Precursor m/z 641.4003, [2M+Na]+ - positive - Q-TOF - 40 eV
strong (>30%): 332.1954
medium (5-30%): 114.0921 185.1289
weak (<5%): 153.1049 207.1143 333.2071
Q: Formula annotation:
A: C16H27N3O3
Q: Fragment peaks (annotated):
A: 332.1954 C16H27N3NaO3+; 185.1289 C9H17N2O2+; 114.0921 C6H12NO+
Q: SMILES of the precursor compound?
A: CNC(=O)C1(COC)CCCN1Cc1cc(C(C)(C)C)on1
